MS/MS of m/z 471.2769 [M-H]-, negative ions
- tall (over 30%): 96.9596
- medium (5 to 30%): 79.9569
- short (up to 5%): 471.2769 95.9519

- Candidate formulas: C24H39F3N4S (-1.2 ppm), C26H40ClF3N2 (+2.0 ppm), C24H37ClN8 (+2.6 ppm), C19H37FN10OS (-3.1 ppm), C25H44O6S (-3.6 ppm); 55 CHNOPSFCl formulas within 5 ppm
- Formula: C25H44O6S
- Write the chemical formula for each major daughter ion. 96.9596 HO4S-; 79.9569 O3S-
- Detected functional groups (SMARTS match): alcohol; sulfate ester; steroid-type tetracycle
- Give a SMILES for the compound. CCC1C(O)C2C3CCC(C(C)CCOS(=O)(=O)O)C3(C)CCC2C2(C)CCC(O)CC12
- Which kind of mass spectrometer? Orbitrap ID-X
- CE: 75% (normalized)
